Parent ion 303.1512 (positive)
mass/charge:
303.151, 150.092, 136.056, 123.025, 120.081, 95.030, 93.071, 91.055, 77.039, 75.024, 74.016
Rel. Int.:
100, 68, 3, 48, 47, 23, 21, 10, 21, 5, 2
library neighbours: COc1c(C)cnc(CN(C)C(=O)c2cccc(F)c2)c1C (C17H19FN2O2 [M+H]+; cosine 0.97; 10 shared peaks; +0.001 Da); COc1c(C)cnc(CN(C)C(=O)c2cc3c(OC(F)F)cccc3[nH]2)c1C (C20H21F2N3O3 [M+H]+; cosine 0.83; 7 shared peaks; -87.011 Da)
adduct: [M+H]+
formula: C17H19FN2O2
rdbe: 9
smiles: COc1c(C)cnc(CN(C)C(=O)c2ccccc2F)c1C
name: 2-fluoro-N-[(4-methoxy-3,5-dimethylpyridin-2-yl)methyl]-N-methylbenzamide
instrument: Bruker timsTOF Pro 2
collision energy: 20/40/60 eV combined
ccs: 169.7
